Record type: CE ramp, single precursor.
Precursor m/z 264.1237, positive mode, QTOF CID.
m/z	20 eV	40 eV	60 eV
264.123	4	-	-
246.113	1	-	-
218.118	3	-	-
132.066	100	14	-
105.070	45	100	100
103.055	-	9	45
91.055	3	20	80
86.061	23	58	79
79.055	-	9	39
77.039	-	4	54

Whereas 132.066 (C5H10NO3+) is the most intense fragment under gentle conditions, 105.070 (C8H9+) prevails under harsh ones.
Adduct: [M+H]+
Fragments: 132.066 C5H10NO3+, 105.070 C8H9+, 103.055 C8H7+, 91.055 C7H7+, 86.061 C4H8NO+, 79.055 C6H7+, 77.039 C6H5+
Formula: C14H17NO4
Name: 4-(3-phenylpropanoyl)morpholine-3-carboxylic acid
Smiles: O=C(O)C1COCCN1C(=O)CCc1ccccc1
